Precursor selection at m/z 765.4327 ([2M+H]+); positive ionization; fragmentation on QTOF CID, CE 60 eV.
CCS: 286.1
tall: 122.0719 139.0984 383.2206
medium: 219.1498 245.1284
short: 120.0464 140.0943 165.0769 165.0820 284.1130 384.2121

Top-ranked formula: C20H26N6O2
What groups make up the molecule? amide, urea, benzene ring
Structure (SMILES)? O=C(Nc1ccc(C(=O)N2CCCCCC2)cc1)NC1CCCn2ncnc21
Proper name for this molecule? 1-[4-(azepane-1-carbonyl)phenyl]-3-{5H,6H,7H,8H-[1,2,4]triazolo[1,5-a]pyridin-8-yl}urea
